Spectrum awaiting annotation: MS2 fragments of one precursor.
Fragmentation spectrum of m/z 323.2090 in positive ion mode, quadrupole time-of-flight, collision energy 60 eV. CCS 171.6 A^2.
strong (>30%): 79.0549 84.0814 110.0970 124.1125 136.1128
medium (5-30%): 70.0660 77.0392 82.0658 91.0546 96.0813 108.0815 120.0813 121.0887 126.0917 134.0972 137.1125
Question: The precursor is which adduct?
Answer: [M+H]+
Question: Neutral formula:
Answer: C16H26N4O3
Question: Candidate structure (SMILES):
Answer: COCCc1noc(CN2CCCC2C2CCCN2C(C)=O)n1
